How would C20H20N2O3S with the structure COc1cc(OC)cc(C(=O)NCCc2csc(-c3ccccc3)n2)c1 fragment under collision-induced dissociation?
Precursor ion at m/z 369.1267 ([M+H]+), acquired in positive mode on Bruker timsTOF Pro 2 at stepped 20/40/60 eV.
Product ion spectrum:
77.040 9 C6H5+
79.019 2
85.012 4
92.027 3 C6H4O+
94.042 3 C6H6O+
107.014 7
107.050 8 C7H7O+
109.066 3 C7H9O+
122.037 36 C7H6O2+
137.061 35 C8H9O2+
165.055 82 C9H9O3+
188.054 37 C11H10NS+
351.117 3 C20H19N2O2S+
369.128 100 C20H21N2O3S+
Ion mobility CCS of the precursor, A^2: 190.7
